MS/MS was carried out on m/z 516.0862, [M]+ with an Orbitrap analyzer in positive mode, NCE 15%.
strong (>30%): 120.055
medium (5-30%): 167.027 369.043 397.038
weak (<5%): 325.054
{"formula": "C19H18N9O5S2+", "fragments": "397.038 C13H13N6O5S2+; 369.043 C12H13N6O4S2+; 325.054 C11H13N6O2S2+; 167.027 C7H7N2OS+; 120.055 C6H6N3+", "class": "Organoheterocyclic compounds > Lactams > Beta lactams", "groups": "carboxylic acid, amide, lactam, thioether, imidazole", "smiles": "CON=C(C(=O)NC1C(=O)N2C(C(=O)O)=C(C[n+]3ccn4ncccc43)CSC12)c1nsc(N)n1", "name": "Cefozopran"}
